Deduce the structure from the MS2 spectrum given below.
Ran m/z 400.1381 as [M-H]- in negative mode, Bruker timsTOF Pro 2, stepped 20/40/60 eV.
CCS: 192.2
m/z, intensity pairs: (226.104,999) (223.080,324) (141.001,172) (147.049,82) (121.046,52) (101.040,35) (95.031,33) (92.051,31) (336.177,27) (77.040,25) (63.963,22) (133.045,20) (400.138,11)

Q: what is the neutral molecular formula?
C22H24FNO3S
What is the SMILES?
O=C(NC1CC1c1cccc(F)c1)C1(S(=O)(=O)c2ccccc2)CCCCC1
